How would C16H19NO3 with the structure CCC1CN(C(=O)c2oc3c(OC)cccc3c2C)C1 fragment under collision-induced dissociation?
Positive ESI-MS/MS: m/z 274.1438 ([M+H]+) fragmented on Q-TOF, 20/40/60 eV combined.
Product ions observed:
Low (up to 5%): 89.039,146.037 [C9H6O2+],161.060 [C10H9O2+]
Mid (5 to 30%): 133.066 [C9H9O+],103.055 [C8H7+],118.042 [C8H6O+],174.032,90.047,77.039 [C6H5+]
High (over 30%): 189.056 [C11H9O3+],274.144 [C16H20NO3+]
